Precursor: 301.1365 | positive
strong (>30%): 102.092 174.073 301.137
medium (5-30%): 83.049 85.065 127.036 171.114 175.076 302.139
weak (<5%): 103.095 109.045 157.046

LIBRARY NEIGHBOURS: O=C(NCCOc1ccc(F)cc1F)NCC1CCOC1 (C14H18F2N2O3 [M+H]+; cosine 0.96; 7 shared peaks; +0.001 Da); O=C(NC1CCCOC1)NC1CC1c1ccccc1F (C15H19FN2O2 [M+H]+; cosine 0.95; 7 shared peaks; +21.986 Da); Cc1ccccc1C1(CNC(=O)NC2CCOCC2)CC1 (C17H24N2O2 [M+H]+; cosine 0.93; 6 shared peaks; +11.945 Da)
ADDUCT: [M+H]+
CANDIDATE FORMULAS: C14H18F2N2O3 (+2.2 ppm), C11H25ClN2O3S (+5.9 ppm), C8H21ClN6O4 (-6.9 ppm), C7H21FN8S2 (-7.5 ppm); 37 CHNOPSFCl formulas within 10 ppm
FORMULA: C14H18F2N2O3
GROUPS: urea, benzene ring, aryl fluoride
SMILES: O=C(NCCOc1ccc(F)c(F)c1)NCC1CCOC1
INSTRUMENT: Bruker timsTOF Pro 2
COLLISION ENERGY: 20/40/60 eV combined
CCS: 168.4
